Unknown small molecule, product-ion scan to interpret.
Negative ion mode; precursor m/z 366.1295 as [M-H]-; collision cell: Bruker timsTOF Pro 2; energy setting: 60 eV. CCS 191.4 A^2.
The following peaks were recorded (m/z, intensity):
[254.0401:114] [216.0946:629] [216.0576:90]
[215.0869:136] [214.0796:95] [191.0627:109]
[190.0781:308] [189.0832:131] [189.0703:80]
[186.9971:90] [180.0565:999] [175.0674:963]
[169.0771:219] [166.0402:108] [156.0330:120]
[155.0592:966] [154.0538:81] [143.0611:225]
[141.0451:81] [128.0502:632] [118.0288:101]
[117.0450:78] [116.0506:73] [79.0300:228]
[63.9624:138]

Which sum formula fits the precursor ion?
C17H21FN3O3S-
Assign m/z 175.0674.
C10H8FN2-
Formula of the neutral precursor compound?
C17H22FN3O3S
What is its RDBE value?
8
Functional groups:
sulfonamide, benzene ring, pyrazole, aryl fluoride
Best-matching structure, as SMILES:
Cc1cnn(-c2ccc(S(=O)(=O)NC3CCOC(C)(C)C3)cc2F)c1
Compound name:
N-(2,2-dimethyloxan-4-yl)-3-fluoro-4-(4-methyl-1H-pyrazol-1-yl)benzene-1-sulfonamide
